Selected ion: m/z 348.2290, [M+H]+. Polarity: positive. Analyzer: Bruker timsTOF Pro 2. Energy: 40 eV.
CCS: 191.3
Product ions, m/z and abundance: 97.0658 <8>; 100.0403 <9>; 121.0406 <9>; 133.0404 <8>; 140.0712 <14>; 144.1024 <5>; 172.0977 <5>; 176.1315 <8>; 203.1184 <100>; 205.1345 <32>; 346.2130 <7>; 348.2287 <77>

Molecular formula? C19H29N3O3. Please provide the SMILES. COCC1CC(OC)CN1C(=O)c1ccc(N2CCCCCC2)nc1.
